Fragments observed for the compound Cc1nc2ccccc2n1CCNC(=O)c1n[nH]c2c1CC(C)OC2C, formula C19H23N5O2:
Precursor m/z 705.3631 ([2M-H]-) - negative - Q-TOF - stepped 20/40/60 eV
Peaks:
# >30%
352.179 [C19H22N5O2-]
# 5-30%
131.062 [C8H7N2-] 220.109 [C11H14N3O2-]
# <5%
308.152 [C17H18N5O-]
